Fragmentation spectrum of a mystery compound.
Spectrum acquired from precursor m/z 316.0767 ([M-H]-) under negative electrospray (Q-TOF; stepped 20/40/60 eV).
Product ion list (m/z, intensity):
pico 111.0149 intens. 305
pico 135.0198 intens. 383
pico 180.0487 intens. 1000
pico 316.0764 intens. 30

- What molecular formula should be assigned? C15H15N3O3S
- Which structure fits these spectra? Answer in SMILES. Cc1cc(NC(=O)C2CC2)sc1C(=O)Nc1ncccc1O
